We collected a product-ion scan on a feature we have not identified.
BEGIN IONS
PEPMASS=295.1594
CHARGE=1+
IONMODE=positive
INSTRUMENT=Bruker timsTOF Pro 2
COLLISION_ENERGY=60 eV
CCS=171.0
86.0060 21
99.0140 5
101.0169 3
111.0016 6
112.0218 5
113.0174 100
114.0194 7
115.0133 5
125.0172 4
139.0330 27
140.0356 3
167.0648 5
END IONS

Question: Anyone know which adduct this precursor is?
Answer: [M+H]+
Question: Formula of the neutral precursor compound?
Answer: C14H22N4OS
Question: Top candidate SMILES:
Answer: CC1(C)CC1NC(=O)NC1CCN(c2nccs2)CC1
